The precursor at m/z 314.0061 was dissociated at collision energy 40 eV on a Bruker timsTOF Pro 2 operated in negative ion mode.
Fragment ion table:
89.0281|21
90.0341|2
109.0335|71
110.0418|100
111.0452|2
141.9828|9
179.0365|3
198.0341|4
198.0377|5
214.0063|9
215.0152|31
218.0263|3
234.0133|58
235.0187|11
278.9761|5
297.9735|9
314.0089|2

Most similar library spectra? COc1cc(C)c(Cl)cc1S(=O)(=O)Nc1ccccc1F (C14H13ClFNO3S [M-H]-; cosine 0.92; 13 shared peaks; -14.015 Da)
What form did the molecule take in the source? [M-H]-
Candidate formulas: C11H5ClF3N5O (-0.3 ppm), C13H11ClFNO3S (+0.5 ppm), C9H10ClF3N3O2P (-5.6 ppm), C9H11ClFNO8 (-7.4 ppm), C12H8F2NO5P (+8.1 ppm); 75 CHNOPSFCl formulas within 10 ppm
Best-fit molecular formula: C13H11ClFNO3S
Assign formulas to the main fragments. 297.9735 C12H6ClFNO3S-; 278.9761 C12H6ClNO3S-; 110.0418 C6H5FN-
What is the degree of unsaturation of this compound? 8
Which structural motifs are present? methoxy, aniline nitrogen, sulfonamide, benzene ring, aryl fluoride, aryl chloride
Structure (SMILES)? COc1ccc(Cl)cc1S(=O)(=O)Nc1ccccc1F
